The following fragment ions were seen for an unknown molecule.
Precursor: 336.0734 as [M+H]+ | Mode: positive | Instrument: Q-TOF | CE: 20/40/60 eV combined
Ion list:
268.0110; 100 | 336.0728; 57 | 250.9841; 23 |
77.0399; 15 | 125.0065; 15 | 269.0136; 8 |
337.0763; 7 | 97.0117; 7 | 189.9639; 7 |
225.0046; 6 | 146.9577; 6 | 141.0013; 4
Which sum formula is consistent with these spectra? C16H17NO3S2. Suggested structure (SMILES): O=C(NC1CCCC1)c1ccc(S(=O)(=O)c2ccccc2)s1. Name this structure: 5-(benzenesulfonyl)-N-cyclopentylthiophene-2-carboxamide.
